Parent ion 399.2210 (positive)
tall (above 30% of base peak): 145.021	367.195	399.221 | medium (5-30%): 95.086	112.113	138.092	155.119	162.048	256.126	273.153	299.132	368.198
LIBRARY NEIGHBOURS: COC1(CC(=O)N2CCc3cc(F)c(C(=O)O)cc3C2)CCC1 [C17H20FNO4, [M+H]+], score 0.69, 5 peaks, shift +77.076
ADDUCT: [M+H]+
NEUTRAL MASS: 398.2129
FORMULA: C19H28F2N4O3
FRAGMENTS: 367.195 C18H25F2N4O2+, 299.132 C13H17F2N4O2+, 145.021 C5H3F2N2O+
GROUPS: amide, methoxy, piperidine, pyrazole
SMILES: C(C(=O)N1CCC(NC(=O)c2cc(C(F)F)[nH]n2)C(CC)C1)C1(OC)CCC1
NAME: 5-(difluoromethyl)-N-{3-ethyl-1-[2-(1-methoxycyclobutyl)acetyl]piperidin-4-yl}-1H-pyrazole-3-carboxamide
INSTRUMENT: Bruker timsTOF Pro 2
COLLISION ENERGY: 20/40/60 eV combined
CCS: 198.0
